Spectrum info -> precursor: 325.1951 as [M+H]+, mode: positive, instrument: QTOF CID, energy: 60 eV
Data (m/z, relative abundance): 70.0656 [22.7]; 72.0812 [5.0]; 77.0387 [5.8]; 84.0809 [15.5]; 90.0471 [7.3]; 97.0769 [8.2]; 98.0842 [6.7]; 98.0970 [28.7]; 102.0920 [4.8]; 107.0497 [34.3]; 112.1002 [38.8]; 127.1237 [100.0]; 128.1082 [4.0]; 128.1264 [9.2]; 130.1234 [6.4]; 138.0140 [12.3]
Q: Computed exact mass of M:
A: 324.1871
Q: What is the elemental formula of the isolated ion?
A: C17H29N2O2S+
Q: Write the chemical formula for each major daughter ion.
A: 127.1237 C7H15N2+, 112.1002 C6H12N2+, 98.0970 C6H12N+
Q: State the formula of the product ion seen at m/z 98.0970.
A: C6H12N+
Q: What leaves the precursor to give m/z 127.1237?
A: C10H14O2S
Q: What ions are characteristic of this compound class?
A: 77.0387 = phenyl
Q: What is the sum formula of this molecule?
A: C17H28N2O2S
Q: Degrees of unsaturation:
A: 5
Q: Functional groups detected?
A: methoxy; tertiary amine; benzene ring; piperazine
Q: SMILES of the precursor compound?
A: COCCN1C(C)CN(Cc2ccc(S(C)=O)cc2)CC1C
